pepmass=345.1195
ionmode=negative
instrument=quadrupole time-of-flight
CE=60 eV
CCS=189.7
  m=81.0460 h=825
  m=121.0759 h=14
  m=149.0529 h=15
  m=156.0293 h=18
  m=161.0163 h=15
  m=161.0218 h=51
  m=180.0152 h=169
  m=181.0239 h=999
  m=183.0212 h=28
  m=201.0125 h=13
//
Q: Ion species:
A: [M-H]-
Q: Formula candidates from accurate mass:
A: C18H25Cl2FO (+0.4 ppm), C19H23ClN2S (-0.8 ppm), C17H19FN4OS (+1.2 ppm), C12H23FO10 (-2.2 ppm), C12H19F5N4S (+5.0 ppm); 76 CHNOPSFCl formulas within 10 ppm
Q: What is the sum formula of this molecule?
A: C17H19FN4OS
Q: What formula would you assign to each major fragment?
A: 181.0239 C8H6FN2S-; 180.0152 C8H5FN2S-; 81.0460 C4H5N2-
Q: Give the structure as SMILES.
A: Cc1c(F)ccc2sc(NC(=O)c3cnn(C(C)(C)C)c3C)nc12
Q: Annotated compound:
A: 1-tert-butyl-N-(5-fluoro-4-methyl-1,3-benzothiazol-2-yl)-5-methyl-1H-pyrazole-4-carboxamide
